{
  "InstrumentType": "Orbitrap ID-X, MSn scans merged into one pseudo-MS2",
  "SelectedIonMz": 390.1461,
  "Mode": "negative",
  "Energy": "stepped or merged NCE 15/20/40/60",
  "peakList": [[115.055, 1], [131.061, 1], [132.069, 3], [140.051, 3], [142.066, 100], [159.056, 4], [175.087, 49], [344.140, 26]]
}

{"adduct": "[M+HCOO]-", "neutral_mass": "345.1477", "formula": "C21H19N3O2", "fragments": "344.140 C21H18N3O2-, 175.087 C10H11N2O-, 159.056 C9H7N2O-, 142.066 C10H8N-, 140.051 C10H6N-, 132.069 C8H8N2-", "smiles": "CC(=O)N1CCc2cc(NC(=O)Nc3cccc4ccccc34)ccc21"}
